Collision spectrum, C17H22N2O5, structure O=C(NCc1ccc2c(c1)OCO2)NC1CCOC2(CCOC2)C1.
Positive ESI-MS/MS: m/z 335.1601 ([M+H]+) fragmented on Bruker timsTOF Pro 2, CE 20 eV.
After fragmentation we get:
big peaks (>30%): m/z 135.0448	158.1183	195.0769
mid-size peaks (5-30%): m/z 74.0604	141.0918	335.1604
small peaks (<5%): m/z 73.0397	95.0859	97.0660	123.0806
